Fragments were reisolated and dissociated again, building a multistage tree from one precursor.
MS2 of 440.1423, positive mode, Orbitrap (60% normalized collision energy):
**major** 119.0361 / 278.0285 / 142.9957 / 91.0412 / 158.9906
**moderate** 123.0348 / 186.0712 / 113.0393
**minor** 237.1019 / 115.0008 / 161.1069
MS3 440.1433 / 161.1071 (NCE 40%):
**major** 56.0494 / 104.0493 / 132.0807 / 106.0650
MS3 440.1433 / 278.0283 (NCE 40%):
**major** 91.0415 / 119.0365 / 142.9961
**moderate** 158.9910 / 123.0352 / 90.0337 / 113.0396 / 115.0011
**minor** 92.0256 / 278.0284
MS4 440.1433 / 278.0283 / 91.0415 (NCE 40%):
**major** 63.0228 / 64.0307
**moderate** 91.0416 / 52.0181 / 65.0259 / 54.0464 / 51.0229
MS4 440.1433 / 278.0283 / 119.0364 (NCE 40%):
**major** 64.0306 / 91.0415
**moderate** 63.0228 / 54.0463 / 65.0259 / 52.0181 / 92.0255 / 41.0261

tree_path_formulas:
C23H23FN3O3S+, minus C13H10FNO3S gives C10H13N2+
C23H23FN3O3S+, minus C10H14N2 gives C13H9FNO3S+, minus C7H4FO3S gives C6H5N+
C23H23FN3O3S+, minus C10H14N2 gives C13H9FNO3S+, minus C6H4FO2S gives C7H5NO+
1. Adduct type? [M+H]+
2. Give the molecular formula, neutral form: C23H22FN3O3S
3. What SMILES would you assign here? O=C(c1cccc(NS(=O)(=O)c2cccc(F)c2)c1)N1CCN(c2ccccc2)CC1
